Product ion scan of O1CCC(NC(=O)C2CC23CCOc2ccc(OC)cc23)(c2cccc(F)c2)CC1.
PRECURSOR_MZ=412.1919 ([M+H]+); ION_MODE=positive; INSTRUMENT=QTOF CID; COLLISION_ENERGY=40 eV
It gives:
major, over 30%: 189.0916 217.0866 | moderate, 5 to 30%: 109.0453 [C7H6F+] 123.0613 [C8H8F+] 135.0614 [C9H8F+] 137.0603 149.0771 [C10H10F+] 161.0604 161.0765 [C11H10F+] 161.0977 174.0684 175.0762 179.0871 [C11H12FO+] 199.0764 | minor, up to 5%: 147.0447 202.0623 [C12H10O3+]
